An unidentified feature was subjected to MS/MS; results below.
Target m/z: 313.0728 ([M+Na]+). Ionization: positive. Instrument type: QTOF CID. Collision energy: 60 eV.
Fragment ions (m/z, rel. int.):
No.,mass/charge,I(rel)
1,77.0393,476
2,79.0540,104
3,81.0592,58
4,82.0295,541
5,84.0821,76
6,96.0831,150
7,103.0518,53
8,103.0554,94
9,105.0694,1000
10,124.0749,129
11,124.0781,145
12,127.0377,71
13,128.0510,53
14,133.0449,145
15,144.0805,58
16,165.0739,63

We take [M+Na]+, so the intact neutral weighs 313.0728 - 22.9892 = 290.0836 Da.
Taking C13H14N4O2S from the 48 candidates at 10 ppm (-0.6 ppm error, RDBE 9).
Fragment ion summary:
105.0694 C8H9+, loss of C5H5N4NaO2S
103.0554 C8H7+, loss of C5H7N4NaO2S
79.0540 C6H7+, loss of C7H7N4NaO2S
77.0393 C6H5+, loss of C7H9N4NaO2S; phenyl
Output: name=N-(4-cyano-3-methyl-1H-pyrazol-5-yl)-1-(3-methylphenyl)methanesulfonamide; formula=C13H14N4O2S; smiles=Cc1cccc(CS(=O)(=O)Nc2[nH]nc(C)c2C#N)c1
